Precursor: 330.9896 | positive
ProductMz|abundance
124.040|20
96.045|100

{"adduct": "[M+H]+", "neutral_mass": "329.9815", "formula": "C12H9BrF2N2O2", "fragments": "124.040 C6H6NO2+, 96.045 C5H6NO+", "smiles": "c1(CC(=O)Nc2c(F)cc(Br)cc2F)cc(C)on1", "instrument": "Bruker timsTOF Pro 2", "collision_energy": "40 eV", "ccs": "163.8"}
